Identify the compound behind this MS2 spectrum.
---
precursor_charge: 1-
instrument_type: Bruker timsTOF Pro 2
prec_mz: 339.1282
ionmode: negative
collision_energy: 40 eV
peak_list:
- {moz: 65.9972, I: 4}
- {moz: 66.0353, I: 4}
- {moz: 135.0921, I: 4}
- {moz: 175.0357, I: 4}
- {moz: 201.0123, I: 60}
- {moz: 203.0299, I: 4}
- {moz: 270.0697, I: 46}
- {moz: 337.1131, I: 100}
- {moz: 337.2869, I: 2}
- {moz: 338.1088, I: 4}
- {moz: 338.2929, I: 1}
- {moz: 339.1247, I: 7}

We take [M-H]-, so the intact neutral weighs 339.1282 + 1.0073 = 340.1355 Da.
Accurate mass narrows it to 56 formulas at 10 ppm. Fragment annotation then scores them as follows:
C10H16N10O4 -0.4 ppm, 97%
C18H20N4OS -0.9 ppm, 97%
C13H15F3N8 -5.0 ppm, 95%
Fragment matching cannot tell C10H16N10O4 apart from C18H20N4OS; the correct formula is C18H20N4OS (-0.9 ppm, RDBE 11).
Consistent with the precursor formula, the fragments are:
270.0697 C14H12N3OS-, loss of C4H7N
203.0299 C10H7N2OS-, loss of C8H12N2
201.0123 C10H5N2OS-, loss of C8H14N2
135.0921 C8H11N2-, loss of C10H8N2OS
66.0353 C4H4N-, loss of C14H15N3OS
65.9972 C3NO-, loss of C15H19N3S
Observed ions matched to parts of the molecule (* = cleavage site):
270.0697 *C1CCN(C(=O)Nc2cc(-c3ccccc3)ns2)C1
203.0299 *C(=O)Nc1cc(-c2ccccc2)ns1
201.0123 *C(=O)Nc1cc(-c2ccccc2)ns1
135.0921 *N1CCC(N2CC=CC2)C1
Everything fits O=C(Nc1cc(-c2ccccc2)ns1)N1CCC(N2CC=CC2)C1, a C18H20N4OS molecule.
